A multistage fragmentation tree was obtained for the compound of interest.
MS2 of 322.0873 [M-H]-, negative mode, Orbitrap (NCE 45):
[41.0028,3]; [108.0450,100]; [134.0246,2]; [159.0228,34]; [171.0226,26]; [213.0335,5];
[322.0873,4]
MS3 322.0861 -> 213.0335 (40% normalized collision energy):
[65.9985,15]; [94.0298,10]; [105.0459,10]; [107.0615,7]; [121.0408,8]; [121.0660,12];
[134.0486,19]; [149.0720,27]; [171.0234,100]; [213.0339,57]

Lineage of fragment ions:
C14H16N3O4S- -(C6H7NO)-> C8H9N2O3S-
Q: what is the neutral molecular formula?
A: C14H17N3O4S
Q: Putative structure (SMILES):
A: N1C(C)=C(CCC(=O)Nc2ccc(O)cc2)C(C)=NS1(=O)=O
